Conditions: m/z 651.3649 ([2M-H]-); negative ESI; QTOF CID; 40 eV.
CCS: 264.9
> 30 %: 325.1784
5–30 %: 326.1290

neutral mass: 326.1855
formula: C17H22N6O
